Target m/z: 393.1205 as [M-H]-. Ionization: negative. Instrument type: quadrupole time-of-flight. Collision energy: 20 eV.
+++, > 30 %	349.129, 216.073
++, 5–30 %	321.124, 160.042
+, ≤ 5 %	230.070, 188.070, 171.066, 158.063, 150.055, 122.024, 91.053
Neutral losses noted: CO2 (carbon dioxide) to 349.129
So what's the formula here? C20H18N4O5
SMILES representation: Cc1c(C(=O)NC(C(=O)O)c2ccccc2)nnn1-c1ccc2c(c1)OCCO2
